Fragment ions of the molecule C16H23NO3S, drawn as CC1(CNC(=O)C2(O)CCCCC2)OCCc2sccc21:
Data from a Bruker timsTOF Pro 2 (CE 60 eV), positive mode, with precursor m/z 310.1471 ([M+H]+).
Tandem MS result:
INTENSE: 134.019 [C8H6S+] / 81.070 [C6H9+] / 79.055 [C6H7+] / 105.071 / 149.043 [C9H9S+] / 97.011 [C5H5S+] / 115.055
MODERATE: 111.027 [C6H7S+] / 150.039 [C8H8NS+] / 151.044 / 77.039 / 137.042 [C8H9S+]
